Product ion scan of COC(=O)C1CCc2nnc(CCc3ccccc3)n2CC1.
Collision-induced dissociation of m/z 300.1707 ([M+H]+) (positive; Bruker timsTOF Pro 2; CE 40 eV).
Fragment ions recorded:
300.172 = 48, 268.146 = 8, 240.150 = 100,
209.117 = 7, 186.104 = 5, 162.104 = 6,
150.103 = 20, 149.095 = 28, 148.088 = 8,
134.072 = 6, 123.080 = 21, 122.072 = 11
